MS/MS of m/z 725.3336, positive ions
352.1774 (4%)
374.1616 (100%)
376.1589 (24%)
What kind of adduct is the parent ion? [2M+Na]+. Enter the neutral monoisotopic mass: 351.1714. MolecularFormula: C18H26ClN3O2. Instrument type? Bruker timsTOF Pro 2. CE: 20/40/60 eV combined. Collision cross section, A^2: 265.8.
